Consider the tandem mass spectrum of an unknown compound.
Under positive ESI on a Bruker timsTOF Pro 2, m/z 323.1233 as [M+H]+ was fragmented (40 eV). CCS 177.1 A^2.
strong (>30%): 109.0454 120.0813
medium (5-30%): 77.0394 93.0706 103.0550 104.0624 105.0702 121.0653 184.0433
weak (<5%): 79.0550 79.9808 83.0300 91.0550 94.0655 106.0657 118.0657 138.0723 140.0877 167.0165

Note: [M+H]+ assumed; M = 323.1233 - 1.0073 = 322.1160 Da.
Filtering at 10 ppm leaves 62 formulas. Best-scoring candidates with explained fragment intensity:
C9H19FN8S2 +0.7 ppm, 99%
C13H20F2N2O3S -0.8 ppm, 100%
C14H13F3N6 +2.0 ppm, 99%
C16H19FN2O2S +2.8 ppm, 100%
C11H20ClFN6S +5.4 ppm, 100%
While C16H19FN2O2S and C13H20F2N2O3S explain an equal share of the peaks, the assignment goes to C16H19FN2O2S (+2.8 ppm, RDBE 8).
What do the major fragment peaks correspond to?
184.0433 C8H10NO2S+, loss of C8H10FN
120.0813 C8H10N+, loss of C8H10FNO2S
109.0454 C7H6F+, loss of C9H14N2O2S; fluorobenzyl
105.0702 C8H9+, loss of C8H11FN2O2S
104.0624 C8H8+, loss of C8H12FN2O2S
Which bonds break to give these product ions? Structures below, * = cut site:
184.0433 *C(C)c1ccc(S(N)(=O)=O)cc1
120.0813 *c1ccccc1CN(*)C
109.0454 *Cc1ccccc1F
105.0702 *c1ccc(C(*)C)cc1
It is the C16H19FN2O2S compound drawn as c1cc(S(N)(=O)=O)ccc1C(C)N(C)Cc1ccccc1F.
